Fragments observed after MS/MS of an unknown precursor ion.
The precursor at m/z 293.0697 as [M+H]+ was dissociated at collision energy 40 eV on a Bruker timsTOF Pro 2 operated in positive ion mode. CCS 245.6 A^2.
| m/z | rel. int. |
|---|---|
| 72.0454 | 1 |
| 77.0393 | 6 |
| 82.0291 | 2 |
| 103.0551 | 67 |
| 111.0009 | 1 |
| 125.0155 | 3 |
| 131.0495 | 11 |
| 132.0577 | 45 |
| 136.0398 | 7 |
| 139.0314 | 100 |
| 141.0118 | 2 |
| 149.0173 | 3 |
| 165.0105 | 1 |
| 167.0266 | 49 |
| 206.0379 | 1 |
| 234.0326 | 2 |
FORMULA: C14H13ClN2O3
SMILES: Cc1oncc1NC(=O)C1COc2ccc(Cl)cc2C1
